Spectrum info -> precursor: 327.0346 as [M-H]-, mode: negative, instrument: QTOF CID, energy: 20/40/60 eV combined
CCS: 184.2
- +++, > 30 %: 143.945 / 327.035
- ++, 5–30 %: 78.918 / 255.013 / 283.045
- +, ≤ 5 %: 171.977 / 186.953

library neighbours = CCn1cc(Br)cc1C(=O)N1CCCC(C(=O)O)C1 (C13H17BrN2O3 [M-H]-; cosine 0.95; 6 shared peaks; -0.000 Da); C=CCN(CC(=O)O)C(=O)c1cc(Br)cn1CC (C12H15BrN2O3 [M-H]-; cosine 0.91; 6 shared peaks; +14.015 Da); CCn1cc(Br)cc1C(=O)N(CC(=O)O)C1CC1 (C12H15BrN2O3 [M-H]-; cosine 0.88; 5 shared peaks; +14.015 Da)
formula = C13H17BrN2O3
fragments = 283.045 C12H16BrN2O-; 255.013 C10H12BrN2O-; 143.945 C4H3BrN-; 78.918 Br-
rdbe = 6
groups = carboxylic acid, amide, piperidine, aryl bromide
smiles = O=C(c1cc(Br)cn1CC)N1CCC(C(=O)O)CC1
